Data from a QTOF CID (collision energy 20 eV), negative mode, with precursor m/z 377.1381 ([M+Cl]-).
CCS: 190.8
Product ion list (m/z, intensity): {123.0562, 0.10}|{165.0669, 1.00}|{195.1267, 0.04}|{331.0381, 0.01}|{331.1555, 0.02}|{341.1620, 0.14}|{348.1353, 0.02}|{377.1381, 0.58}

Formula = C18H22N4O3
Precursor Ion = C18H22ClN4O3-
Neutral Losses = ClH (hydrogen chloride) to 341.1620
Smiles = CC(=O)NCc1cc(OC2CCN(C(=O)c3[nH]ccc3C)C2)ccn1
